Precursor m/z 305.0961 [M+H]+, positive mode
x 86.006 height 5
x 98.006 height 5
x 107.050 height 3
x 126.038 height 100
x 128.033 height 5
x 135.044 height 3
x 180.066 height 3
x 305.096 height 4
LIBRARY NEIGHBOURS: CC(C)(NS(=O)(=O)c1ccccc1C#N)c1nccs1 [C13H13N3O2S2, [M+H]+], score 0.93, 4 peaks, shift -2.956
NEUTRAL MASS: 304.0882
FORMULA: C15H16N2O3S
FRAGMENTS: 135.044 C8H7O2+, 126.038 C6H8NS+, 86.006 C3H4NS+
RDBE: 9
GROUPS: carboxylic acid; amide; benzene ring; thiazole
SMILES: CC(C)(NC(=O)Cc1ccc(C(=O)O)cc1)c1nccs1
INSTRUMENT: Bruker timsTOF Pro 2
COLLISION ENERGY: stepped 20/40/60 eV
CCS: 172.4
